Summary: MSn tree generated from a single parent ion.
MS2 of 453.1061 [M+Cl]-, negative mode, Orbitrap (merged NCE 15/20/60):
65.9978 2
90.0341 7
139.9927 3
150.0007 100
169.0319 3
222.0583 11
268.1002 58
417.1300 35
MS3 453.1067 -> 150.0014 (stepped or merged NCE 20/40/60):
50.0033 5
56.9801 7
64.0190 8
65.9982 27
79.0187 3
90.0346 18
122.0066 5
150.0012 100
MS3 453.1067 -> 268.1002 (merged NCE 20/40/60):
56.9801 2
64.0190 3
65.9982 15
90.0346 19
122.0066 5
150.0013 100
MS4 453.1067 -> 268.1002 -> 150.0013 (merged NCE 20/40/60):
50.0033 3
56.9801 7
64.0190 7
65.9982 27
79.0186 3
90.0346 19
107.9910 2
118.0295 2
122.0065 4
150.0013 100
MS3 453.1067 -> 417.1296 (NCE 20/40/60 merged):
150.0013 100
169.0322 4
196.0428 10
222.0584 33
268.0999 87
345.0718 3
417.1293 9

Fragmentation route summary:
C21H26ClN2O3S2- -(C14H22ClNO2S)-> C7H4NOS-
C21H26ClN2O3S2- -(C8H8ClNS)-> C13H18NO3S- -(C6H14O2)-> C7H4NOS-
C21H26ClN2O3S2- -(ClH)-> C21H25N2O3S2-
What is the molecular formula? C21H26N2O3S2. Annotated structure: O1Cc2sc(NC(=S)NCc3ccccc3)c(C(=O)OCC)c2CC1(C)CC.
